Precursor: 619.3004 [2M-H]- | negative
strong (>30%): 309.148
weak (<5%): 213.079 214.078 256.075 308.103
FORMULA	C16H18N6O
SMILES	n1(C)nc(C)cc1C(=O)Nc1cccc(-c2nnc(C)n2C)c1
INSTRUMENT	Bruker timsTOF Pro 2
COLLISION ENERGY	40 eV
CCS	243.6
